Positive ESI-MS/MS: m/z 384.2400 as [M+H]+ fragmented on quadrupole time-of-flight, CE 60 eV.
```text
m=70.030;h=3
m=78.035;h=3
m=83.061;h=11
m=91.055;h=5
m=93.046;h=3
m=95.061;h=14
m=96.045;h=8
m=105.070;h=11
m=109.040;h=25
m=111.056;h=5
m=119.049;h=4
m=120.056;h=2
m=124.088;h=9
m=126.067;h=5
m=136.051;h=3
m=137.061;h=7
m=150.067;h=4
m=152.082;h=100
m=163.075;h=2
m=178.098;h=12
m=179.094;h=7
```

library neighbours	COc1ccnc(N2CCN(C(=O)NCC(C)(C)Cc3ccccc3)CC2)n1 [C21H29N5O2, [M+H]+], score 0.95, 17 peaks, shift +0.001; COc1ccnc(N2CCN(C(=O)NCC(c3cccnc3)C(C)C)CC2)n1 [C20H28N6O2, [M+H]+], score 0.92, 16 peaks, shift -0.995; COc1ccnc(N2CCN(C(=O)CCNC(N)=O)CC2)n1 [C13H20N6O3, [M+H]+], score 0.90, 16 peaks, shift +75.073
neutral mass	383.2321
formula	C21H29N5O2
fragments	152.082 C7H10N3O+, 109.040 C5H5N2O+, 95.061 C5H7N2+
groups	methoxy, urea, benzene ring, piperazine, pyrimidine
smiles	COc1ccnc(N2CCN(C(=O)NCC(C)(C)c3ccccc3C)CC2)n1
